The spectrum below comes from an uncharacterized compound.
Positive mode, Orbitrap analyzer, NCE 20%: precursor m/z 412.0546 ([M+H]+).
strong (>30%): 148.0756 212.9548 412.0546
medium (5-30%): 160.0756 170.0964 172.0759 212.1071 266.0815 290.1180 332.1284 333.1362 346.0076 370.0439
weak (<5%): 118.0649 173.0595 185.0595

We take [M+H]+, so the intact neutral weighs 412.0546 - 1.0073 = 411.0473 Da.
Elemental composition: C21H18BrNO3, +0.8 ppm, RDBE 13.
Assigned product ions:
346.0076 C16H13BrNO3+, loss of C5H6
333.1362 C21H19NO3+, loss of a bromine radical (Br)
332.1284 C21H18NO3+, loss of hydrogen bromide (BrH)
266.0815 C16H12NO3+, loss of C5H7Br
212.9548 C8H6BrO2+, loss of C13H13NO
212.1071 C14H14NO+, loss of C7H5BrO2
170.0964 C12H12N+, loss of C9H7BrO3
160.0756 C10H10NO+, loss of C11H9BrO2
148.0756 C9H10NO+, loss of C12H9BrO2
What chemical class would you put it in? Quinolines and derivatives / Hydroquinolines
Verdict: GPR30 Agonist, G-1, formula C21H18BrNO3, SMILES C1=CCC2C1c1cc(C(C)=O)ccc1NC2c1cc2c(cc1Br)OCO2.
